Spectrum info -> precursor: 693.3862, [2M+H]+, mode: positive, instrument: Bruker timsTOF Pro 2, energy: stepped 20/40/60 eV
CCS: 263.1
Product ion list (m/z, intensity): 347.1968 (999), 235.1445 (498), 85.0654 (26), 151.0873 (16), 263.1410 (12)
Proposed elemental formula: C19H26N2O4
Q: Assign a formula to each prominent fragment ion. 347.1968 C19H27N2O4+, 235.1445 C13H19N2O2+
How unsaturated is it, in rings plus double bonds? 8
Predicted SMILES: CC(C)(C)C(=O)N1CCOc2ccc(NC(=O)C3CCOCC3)cc21
What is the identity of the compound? N-[4-(2,2-dimethylpropanoyl)-3,4-dihydro-2H-1,4-benzoxazin-6-yl]oxane-4-carboxamide
